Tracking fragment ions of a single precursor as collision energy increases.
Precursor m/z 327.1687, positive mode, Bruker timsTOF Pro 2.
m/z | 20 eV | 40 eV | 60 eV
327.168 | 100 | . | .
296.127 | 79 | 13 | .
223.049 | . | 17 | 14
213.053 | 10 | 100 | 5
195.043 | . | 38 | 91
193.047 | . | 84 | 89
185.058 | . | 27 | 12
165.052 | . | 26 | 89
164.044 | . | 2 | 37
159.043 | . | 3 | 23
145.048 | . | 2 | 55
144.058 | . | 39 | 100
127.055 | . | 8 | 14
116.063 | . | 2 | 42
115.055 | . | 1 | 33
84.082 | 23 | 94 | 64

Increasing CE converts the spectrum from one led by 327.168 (C17H22F3N2O+) to one led by 144.058 (C10H8O+).
Adduct: [M+H]+
Fragments: 296.127 C16H17F3NO+, 213.053 C11H8F3O+, 195.043 C11H6F3+, 193.047 C11H7F2O+, 185.058 C10H8F3+, 164.044 C10H6F2+, 159.043 C8H6F3+, 144.058 C10H8O+
Formula: C17H21F3N2O
Smiles: FC(F)(F)c1cccc(C2CC2C(=O)N2CCCC(NC)C2)c1
